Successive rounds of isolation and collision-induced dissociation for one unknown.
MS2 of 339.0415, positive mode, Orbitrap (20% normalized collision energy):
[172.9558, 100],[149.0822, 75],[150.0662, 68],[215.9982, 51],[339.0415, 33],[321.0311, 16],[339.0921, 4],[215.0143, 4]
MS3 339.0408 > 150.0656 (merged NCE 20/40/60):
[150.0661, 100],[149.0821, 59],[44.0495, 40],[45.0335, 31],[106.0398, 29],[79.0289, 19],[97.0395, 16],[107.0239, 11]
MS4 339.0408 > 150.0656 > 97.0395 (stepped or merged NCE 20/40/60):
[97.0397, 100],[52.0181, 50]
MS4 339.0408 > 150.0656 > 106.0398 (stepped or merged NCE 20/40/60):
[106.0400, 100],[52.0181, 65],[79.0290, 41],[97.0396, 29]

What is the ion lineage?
C14H13Cl2N4O2+ -(C7H5Cl2NO)-> C7H8N3O+ -(C3H3N)-> C4H5N2O+
C14H13Cl2N4O2+ -(C7H5Cl2NO)-> C7H8N3O+ -(C2H4O)-> C5H4N3+
{"adduct": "[M+H]+", "formula": "C14H12Cl2N4O2", "smiles": "n1ccncc1C(=O)NCCNC(=O)c1ccc(Cl)cc1Cl"}
